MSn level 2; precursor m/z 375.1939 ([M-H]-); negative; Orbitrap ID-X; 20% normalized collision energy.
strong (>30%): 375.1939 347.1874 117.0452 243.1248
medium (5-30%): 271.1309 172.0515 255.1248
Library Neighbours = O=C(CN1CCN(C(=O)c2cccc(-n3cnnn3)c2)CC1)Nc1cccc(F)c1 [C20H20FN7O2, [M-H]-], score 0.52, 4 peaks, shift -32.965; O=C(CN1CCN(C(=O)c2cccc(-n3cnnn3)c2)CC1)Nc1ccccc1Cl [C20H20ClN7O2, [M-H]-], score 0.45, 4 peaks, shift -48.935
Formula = C21H24N6O
Fragments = 271.1309 C13H15N6O-, 243.1248 C13H15N4O-
Smiles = O=C(NCC1CCN(CCc2ccccc2)C1)c1ccc(-n2cnnn2)cc1
